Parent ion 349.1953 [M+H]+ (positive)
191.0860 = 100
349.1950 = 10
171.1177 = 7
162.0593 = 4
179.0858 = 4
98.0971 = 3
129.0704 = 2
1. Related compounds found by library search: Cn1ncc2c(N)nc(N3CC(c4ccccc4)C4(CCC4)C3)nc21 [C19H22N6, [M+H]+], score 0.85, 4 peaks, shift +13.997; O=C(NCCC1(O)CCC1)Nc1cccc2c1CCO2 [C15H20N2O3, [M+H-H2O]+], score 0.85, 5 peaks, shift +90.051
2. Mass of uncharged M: 348.1871
3. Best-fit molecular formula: C19H28N2O2S
4. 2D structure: CC1CCCN(S(=O)(=O)N2CC3CCCCC32c2ccccc2)C1
5. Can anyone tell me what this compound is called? 7-[(3-methylpiperidin-1-yl)sulfonyl]-6-phenyl-7-azabicyclo[4.2.0]octane
6. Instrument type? Bruker timsTOF Pro 2
7. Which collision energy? 20 eV
8. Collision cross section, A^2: 172.4
